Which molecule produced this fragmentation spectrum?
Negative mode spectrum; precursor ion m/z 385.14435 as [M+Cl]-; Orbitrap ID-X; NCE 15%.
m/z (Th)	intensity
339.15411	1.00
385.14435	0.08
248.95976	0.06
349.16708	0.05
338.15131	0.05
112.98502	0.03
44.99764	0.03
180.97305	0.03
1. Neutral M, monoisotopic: 350.1743
2. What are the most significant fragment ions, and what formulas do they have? 349.16708 C20H21N4O2-
3. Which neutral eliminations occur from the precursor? ClH (hydrogen chloride) to 349.16708
4. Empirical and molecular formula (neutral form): C20H22N4O2
5. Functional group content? amide, urea, benzene ring, indole
6. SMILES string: CC(NC(=O)C(Cc1c[nH]c2ccccc12)NC(N)=O)c1ccccc1
